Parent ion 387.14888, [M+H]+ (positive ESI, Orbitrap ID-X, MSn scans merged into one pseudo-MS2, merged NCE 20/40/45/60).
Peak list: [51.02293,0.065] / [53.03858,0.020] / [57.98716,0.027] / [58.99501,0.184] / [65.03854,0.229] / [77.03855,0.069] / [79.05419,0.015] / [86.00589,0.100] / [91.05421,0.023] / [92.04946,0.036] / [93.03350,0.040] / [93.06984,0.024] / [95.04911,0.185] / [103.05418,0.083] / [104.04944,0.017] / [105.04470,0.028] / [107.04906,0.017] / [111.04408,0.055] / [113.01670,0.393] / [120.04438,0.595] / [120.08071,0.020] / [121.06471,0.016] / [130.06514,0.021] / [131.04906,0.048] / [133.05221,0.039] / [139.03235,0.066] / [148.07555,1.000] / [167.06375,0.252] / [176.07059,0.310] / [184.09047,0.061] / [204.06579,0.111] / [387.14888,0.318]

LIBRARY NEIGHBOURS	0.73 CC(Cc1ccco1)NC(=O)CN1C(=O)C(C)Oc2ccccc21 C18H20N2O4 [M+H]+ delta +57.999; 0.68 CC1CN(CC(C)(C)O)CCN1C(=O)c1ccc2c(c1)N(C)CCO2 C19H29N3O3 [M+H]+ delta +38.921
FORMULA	C19H22N4O3S
FRAGMENTS	176.07059 C10H10NO2+, 167.06375 C8H11N2S+, 148.07555 C9H10NO+, 120.04438 C7H6NO+, 113.01670 C4H5N2S+
SMILES	CC1Oc2ccccc2N(CC(=O)NC2CCN(c3nccs3)CC2)C1=O
